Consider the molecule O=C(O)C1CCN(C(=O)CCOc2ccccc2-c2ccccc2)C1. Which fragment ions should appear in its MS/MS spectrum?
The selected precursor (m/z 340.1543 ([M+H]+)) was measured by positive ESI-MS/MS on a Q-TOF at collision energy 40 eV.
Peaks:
ProductMz | I | Ion
170.0819 | 1.00 | C8H12NO3+
98.0607 | 0.76 | C5H8NO+
142.0504 | 0.66 | C6H8NO3+
70.0661 | 0.49 | C4H8N+
116.0711 | 0.46 | C5H10NO2+
155.0860 | 0.36 | C12H11+
183.0808 | 0.25 | C13H11O+
124.0399 | 0.23 | C6H6NO2+
Collision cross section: 180.7
